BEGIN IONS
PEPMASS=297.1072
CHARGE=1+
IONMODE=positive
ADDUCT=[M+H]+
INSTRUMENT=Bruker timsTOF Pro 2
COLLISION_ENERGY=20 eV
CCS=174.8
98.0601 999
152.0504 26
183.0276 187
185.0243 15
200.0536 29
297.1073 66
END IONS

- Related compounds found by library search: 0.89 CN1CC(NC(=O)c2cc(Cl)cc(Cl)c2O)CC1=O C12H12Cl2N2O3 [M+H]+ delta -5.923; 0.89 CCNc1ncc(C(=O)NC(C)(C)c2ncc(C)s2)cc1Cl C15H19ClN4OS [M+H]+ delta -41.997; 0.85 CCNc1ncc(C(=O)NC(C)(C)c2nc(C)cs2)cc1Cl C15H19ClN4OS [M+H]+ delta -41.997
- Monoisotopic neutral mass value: 296.0995
- From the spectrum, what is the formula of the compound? C14H17FN2O2S
- Which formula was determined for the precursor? C14H18FN2O2S+
- Note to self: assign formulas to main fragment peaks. 183.0276 C9H8FOS+; 98.0601 C5H8NO+
- Canonical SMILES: CSCc1cc(C(=O)NC2CC(=O)N(C)C2)ccc1F
